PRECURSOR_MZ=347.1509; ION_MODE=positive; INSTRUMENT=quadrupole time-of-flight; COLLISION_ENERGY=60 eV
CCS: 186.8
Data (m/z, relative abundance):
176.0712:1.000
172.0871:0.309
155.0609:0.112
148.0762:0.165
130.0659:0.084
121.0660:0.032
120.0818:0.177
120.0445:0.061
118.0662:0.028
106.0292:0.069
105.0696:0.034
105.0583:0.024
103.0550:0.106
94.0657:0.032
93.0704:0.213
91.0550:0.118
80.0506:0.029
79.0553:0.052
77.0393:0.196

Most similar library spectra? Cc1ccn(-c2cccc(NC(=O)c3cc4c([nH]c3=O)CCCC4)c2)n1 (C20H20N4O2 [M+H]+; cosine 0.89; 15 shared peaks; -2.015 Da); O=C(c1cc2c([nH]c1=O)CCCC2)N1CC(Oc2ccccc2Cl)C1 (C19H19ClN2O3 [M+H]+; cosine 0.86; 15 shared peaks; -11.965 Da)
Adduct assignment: [M+H]+
Identify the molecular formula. C20H18N4O2
Precursor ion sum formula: C20H19N4O2+
What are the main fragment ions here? 176.0712 C10H10NO2+, 172.0871 C10H10N3+, 155.0609 C10H7N2+, 148.0762 C9H10NO+, 130.0659 C9H8N+, 120.0818 C8H10N+, 106.0292 C6H4NO+, 77.0393 C6H5+
Give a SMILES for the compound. O=C(Nc1ccc(-c2ccccc2)nn1)c1cc2c([nH]c1=O)CCCC2
